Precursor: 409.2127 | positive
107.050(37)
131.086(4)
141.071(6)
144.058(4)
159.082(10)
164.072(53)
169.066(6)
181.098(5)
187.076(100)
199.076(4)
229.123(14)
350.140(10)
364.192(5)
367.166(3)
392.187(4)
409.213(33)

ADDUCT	[M+H]+
CANDIDATE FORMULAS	C24H34ClFS (+0.1 ppm), C24H28N2O4 (+1.3 ppm), C12H31F2N6O5P (-1.8 ppm), C17H28ClF3N6 (+9.3 ppm); 96 CHNOPSFCl formulas within 10 ppm
FORMULA	C24H28N2O4
FRAGMENTS	229.123 C15H17O2+, 187.076 C12H11O2+, 164.072 C9H10NO2+, 159.082 C11H11O+, 107.050 C7H7O+
SMILES	CC(C)c1ccc2c(c1)C1(CCO2)CC1C(=O)NCc1cccc(OCC(N)=O)c1
INSTRUMENT	Bruker timsTOF Pro 2
COLLISION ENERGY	stepped 20/40/60 eV
CCS	191.7
